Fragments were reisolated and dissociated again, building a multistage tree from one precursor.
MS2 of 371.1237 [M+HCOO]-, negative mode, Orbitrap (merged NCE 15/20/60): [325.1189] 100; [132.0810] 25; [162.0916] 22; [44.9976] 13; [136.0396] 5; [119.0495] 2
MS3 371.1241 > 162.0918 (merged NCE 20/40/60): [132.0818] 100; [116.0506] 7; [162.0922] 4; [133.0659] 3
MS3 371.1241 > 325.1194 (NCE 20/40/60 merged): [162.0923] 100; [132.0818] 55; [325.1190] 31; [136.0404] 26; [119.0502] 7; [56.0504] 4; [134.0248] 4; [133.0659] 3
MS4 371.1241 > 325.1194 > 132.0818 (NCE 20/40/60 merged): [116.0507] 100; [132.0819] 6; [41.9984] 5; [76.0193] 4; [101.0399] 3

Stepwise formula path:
C19H19N2O6- -(C9H7NO5)-> C10H12NO-
C19H19N2O6- -(CH2O2)-> C18H17N2O4- -(C9H7NO4)-> C9H10N-
Question: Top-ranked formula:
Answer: C18H18N2O4
Question: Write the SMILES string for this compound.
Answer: O=C(Nc1ccc2c(c1)OCO2)N1CCOC(c2ccccc2)C1
